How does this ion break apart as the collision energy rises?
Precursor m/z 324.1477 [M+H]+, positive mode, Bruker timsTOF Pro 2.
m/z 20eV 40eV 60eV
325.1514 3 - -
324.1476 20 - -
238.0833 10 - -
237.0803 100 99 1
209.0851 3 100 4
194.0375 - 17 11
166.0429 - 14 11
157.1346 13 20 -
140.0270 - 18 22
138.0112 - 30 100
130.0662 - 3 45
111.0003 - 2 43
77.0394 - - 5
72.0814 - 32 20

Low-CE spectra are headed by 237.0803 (C12H14ClN2O+); high-CE spectra are headed by 138.0112 (C7H5ClN+).
Formula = C16H22ClN3O2
Smiles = CC(C)NC(=O)CN(C)C1CCN(c2ccccc2Cl)C1=O
